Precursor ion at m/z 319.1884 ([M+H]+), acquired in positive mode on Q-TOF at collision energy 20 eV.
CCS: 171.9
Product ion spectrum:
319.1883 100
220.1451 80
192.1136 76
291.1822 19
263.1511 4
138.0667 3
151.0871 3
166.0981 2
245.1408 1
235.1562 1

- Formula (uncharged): C15H22N6O2
- Report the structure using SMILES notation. CCOc1cc(N2CCCC(n3cc(CO)nn3)C2)nc(C)n1
- Identified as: {1-[1-(6-ethoxy-2-methylpyrimidin-4-yl)piperidin-3-yl]-1H-1,2,3-triazol-4-yl}methanol
